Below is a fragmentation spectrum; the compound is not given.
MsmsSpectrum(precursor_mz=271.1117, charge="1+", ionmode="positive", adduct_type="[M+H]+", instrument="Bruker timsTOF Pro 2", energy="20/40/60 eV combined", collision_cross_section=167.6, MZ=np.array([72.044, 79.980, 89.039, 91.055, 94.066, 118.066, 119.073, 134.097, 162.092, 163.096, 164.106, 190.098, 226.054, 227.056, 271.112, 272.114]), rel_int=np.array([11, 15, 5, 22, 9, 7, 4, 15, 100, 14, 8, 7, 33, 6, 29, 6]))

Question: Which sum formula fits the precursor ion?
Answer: C12H19N2O3S+
Question: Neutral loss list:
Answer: C2H7N (dimethylamine or ethylamine) to 226.054
Question: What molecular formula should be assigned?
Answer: C12H18N2O3S
Question: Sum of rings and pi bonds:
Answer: 5
Question: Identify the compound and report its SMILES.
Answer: CCNS(=O)(=O)c1ccc(CC(=O)N(C)C)cc1
